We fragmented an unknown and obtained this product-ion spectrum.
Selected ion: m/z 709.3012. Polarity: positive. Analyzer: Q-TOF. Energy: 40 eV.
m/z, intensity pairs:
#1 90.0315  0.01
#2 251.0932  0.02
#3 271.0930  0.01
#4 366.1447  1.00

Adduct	[2M+Na]+
Precursor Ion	C32H36F2N14NaO2+
Formula	C16H18FN7O
Rdbe	11
Smiles	CCCc1noc(CNc2ccc(F)c(-n3nnnc3C3CC3)c2)n1
